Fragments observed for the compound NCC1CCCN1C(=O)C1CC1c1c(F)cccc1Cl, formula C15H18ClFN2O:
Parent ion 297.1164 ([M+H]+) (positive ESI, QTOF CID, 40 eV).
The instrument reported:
peak_list <- data.frame(mz = c(133.044, 143.008, 169.022),
  intensity = c(80, 91, 100))
